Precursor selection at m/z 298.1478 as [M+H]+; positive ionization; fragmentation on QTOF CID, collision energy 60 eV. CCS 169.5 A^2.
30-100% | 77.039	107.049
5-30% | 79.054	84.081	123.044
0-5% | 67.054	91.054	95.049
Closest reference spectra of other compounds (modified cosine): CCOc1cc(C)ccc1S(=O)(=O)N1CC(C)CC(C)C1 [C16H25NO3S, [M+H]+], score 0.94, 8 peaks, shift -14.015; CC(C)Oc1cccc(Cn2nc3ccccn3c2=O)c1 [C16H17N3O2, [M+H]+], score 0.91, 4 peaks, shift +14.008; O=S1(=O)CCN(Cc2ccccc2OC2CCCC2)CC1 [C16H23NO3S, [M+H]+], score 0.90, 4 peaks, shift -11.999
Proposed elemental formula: C15H23NO3S
List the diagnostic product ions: 84.081 = tetrahydropyridinium (piperidine type); 77.039 = phenyl
Structural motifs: sulfonamide, benzene ring, piperidine
Give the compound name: 1-(4-methyl-2-propoxybenzenesulfonyl)piperidine
Candidate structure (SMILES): CCCOc1cc(C)ccc1S(=O)(=O)N1CCCCC1
